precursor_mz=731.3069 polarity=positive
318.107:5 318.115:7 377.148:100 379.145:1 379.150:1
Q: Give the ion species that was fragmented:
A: [2M+Na]+
Q: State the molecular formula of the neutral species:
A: C20H22N2O4
Q: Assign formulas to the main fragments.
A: 377.148 C20H22N2NaO4+
Q: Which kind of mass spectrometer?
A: Bruker timsTOF Pro 2
Q: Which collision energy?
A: 60 eV
Q: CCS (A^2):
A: 272.2
